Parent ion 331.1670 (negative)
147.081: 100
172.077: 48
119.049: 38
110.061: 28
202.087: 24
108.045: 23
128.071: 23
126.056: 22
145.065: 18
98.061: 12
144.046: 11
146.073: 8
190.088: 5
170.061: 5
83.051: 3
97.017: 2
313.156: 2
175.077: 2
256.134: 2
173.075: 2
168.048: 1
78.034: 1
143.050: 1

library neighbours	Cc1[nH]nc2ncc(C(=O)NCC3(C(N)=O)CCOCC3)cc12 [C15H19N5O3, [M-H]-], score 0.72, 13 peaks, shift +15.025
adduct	[M-H]-
candidate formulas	C18H24N2O4 (+2.0 ppm), C18H24F4O (-6.2 ppm), C16H23F3N2O2 (+9.4 ppm); 34 CHNOPSFCl formulas within 10 ppm
formula	C18H24N2O4
fragments	202.087 C12H12NO2-; 172.077 C11H10NO-; 147.081 C10H11O-; 128.071 C6H10NO2-; 126.056 C6H8NO2-; 119.049 C8H7O-; 110.061 C6H8NO-; 108.045 C6H6NO-
smiles	NC(=O)C1(CNC(=O)c2cc3c(cc2O)CCCC3)CCOCC1
instrument	Bruker timsTOF Pro 2
collision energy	60 eV
ccs	183.6
